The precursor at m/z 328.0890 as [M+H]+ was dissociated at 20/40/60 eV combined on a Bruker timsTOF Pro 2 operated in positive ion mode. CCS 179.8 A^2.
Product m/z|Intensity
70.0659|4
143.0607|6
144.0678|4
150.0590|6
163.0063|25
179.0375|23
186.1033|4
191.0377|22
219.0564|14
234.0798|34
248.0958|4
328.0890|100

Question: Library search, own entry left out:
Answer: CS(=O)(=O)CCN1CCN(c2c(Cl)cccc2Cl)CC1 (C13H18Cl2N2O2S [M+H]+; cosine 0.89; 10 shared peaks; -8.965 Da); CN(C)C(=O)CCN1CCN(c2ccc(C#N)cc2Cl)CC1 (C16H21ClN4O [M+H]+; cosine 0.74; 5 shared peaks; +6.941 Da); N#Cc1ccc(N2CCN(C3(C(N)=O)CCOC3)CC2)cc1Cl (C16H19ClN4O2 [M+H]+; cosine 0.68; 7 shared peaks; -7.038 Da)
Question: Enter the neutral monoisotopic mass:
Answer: 327.0808
Question: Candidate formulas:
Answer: C9H13ClF3N7O (-1.5 ppm), C14H18ClN3O2S (+2.7 ppm), C15H10F5N3 (+6.8 ppm), C12H17F3NO4P (-9.2 ppm); 72 CHNOPSFCl formulas within 10 ppm
Question: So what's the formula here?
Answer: C14H18ClN3O2S
Question: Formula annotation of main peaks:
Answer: 248.0958 C13H15ClN3+; 234.0798 C12H13ClN3+; 191.0377 C10H8ClN2+; 179.0375 C9H8ClN2+; 163.0063 C8H4ClN2+; 150.0590 C5H12NO2S+; 143.0607 C9H7N2+; 70.0659 C4H8N+
Question: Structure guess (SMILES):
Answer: CS(=O)(=O)CCN1CCN(c2ccc(C#N)cc2Cl)CC1
